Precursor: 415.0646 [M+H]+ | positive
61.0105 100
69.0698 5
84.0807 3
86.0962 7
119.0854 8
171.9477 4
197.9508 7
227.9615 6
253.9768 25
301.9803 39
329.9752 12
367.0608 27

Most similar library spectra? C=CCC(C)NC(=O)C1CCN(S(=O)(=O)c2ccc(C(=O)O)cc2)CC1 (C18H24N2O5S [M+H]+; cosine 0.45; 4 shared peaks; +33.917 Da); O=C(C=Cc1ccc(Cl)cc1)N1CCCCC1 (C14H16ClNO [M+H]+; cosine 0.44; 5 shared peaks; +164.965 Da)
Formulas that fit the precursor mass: C18H20Cl2N2O3S (+0.4 ppm), C15H13F6N2O3P (+1.3 ppm), C14H10ClF3N8O2 (+1.4 ppm), C12H15ClN10OS2 (+3.1 ppm), C22H16F2O2S2 (+3.2 ppm); 145 CHNOPSFCl formulas within 5 ppm
Identify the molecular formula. C18H20Cl2N2O3S
Predicted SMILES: CSCCC(C(=O)N1CCCCC1)N1C(=O)c2cc(Cl)c(Cl)cc2C1=O
Which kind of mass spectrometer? Orbitrap ID-X, MSn scans merged into one pseudo-MS2
Which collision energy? NCE 20/30/40/60 merged
